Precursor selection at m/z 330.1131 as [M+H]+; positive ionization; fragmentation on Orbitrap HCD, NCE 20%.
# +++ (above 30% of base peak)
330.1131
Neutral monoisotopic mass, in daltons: 329.1059
Which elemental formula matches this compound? C14H15N7OS
